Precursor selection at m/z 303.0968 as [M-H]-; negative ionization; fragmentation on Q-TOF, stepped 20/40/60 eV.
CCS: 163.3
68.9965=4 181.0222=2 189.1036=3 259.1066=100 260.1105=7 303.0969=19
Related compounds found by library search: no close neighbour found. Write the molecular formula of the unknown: C13H15F3N2O3. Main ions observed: 259.1066 C12H14F3N2O-, 68.9965 CF3-. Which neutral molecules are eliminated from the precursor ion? CO2 (carbon dioxide) to 259.1066. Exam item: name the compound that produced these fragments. 4-[(1,1,1-trifluoro-3-methylpentan-2-yl)carbamoyl]pyridine-2-carboxylic acid. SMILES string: CCC(C)C(NC(=O)c1ccnc(C(=O)O)c1)C(F)(F)F.
